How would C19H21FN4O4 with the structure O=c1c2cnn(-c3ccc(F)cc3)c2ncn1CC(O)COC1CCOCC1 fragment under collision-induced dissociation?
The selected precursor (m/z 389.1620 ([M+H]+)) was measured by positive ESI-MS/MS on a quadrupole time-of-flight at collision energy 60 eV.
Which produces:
    134.0400;17.2
    149.0514;33.3
    159.0351;22.8
    161.0523;13.1
    176.0631;35.2
    186.0468;77.2
    187.0306;65.8
    204.0569;47.2
    213.0581;88.9 C11H6FN4+
    214.0416;25.4 C11H5FN3O+
    231.0688;100.0 C11H8FN4O+
    243.0688;17.6 C12H8FN4O+
CCS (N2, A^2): 191.6
